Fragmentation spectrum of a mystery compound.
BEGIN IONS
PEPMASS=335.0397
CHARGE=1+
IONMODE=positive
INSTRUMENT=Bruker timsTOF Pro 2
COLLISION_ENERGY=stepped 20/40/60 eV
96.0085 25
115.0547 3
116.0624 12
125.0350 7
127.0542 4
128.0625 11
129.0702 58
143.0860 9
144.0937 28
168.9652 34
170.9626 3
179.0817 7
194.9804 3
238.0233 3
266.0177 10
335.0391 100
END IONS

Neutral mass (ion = [M+H]+): 335.0397 - 1.0073 = 334.0324 Da.
The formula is C15H15BrN2O2 (+2.2 ppm, RDBE 9).
Fragment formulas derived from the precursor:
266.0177 C12H13BrNO+, loss of C3H3NO
168.9652 C7H6Br+, loss of C8H10N2O2
144.0937 C11H12+, loss of C4H4BrN2O2
143.0860 C11H11+, loss of C4H5BrN2O2
129.0702 C10H9+, loss of C5H7BrN2O2
128.0625 C10H8+, loss of C5H8BrN2O2
125.0350 C5H5N2O2+, loss of C10H11Br
116.0624 C9H8+, loss of C6H8BrN2O2
96.0085 C4H2NO2+, loss of C11H14BrN
Candidate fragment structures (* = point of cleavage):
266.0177 *C(=O)N1CCC(c2ccc(Br)cc2)CC1
168.9652 *C(*)c1ccc(Br)cc1
96.0085 *C(=O)c1ccon1
Confirmed: O=C(c1ccon1)N1CCC(c2ccc(Br)cc2)CC1 (C15H15BrN2O2).
